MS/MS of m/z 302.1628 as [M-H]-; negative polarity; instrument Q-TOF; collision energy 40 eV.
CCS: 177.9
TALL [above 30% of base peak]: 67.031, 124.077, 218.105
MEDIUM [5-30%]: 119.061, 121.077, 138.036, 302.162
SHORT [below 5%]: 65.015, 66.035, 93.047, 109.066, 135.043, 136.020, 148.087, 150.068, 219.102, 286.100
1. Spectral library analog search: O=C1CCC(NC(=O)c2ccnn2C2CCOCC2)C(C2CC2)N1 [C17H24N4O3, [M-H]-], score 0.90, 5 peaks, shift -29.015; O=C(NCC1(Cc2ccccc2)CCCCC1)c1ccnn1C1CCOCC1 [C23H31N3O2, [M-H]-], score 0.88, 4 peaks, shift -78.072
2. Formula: C15H21N5O2
3. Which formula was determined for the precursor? C15H20N5O2-
4. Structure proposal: CCc1cc(NC(=O)c2ccnn2C2CCOCC2)n(C)n1
5. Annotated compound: N-(3-ethyl-1-methyl-1H-pyrazol-5-yl)-1-(oxan-4-yl)-1H-pyrazole-5-carboxamide
